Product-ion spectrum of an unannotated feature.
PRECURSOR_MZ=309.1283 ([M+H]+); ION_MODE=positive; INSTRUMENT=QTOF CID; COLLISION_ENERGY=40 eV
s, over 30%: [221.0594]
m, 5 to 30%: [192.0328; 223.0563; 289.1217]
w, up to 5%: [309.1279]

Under [M+H]+, neutral M equals 309.1283 - 1.0073 = 308.1210 Da.
Accurate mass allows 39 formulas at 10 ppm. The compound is C15H18ClFN4 (+2.0 ppm, 8 rings plus double bonds).
Explained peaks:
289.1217 C15H18ClN4+, loss of hydrogen fluoride (FH)
221.0594 C10H10ClN4+, loss of C5H9F
192.0328 C9H7ClN3+, loss of C6H12FN
Substructure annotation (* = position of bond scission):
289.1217 *C1(C)CCN(c2nnc(-c3ccccc3Cl)n2C)CC1
192.0328 *c1nnc(-c2ccccc2Cl)n1C
Name: 1-[5-(2-chlorophenyl)-4-methyl-4H-1,2,4-triazol-3-yl]-4-fluoro-4-methylpiperidine; Formula: C15H18ClFN4; SMILES: Cn1c(-c2ccccc2Cl)nnc1N1CCC(C)(F)CC1
